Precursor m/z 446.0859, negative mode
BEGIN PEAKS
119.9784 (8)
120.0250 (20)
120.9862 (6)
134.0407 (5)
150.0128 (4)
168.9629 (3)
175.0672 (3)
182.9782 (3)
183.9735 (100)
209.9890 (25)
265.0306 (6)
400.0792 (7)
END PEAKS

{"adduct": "[M+HCOO]-", "neutral_mass": "401.0877", "formula": "C19H17ClFN5S", "smiles": "N#Cc1cc(CN2CCC(Nc3ncnc4sc(Cl)cc34)CC2)ccc1F", "instrument": "Orbitrap ID-X", "collision_energy": "60% (normalized)"}
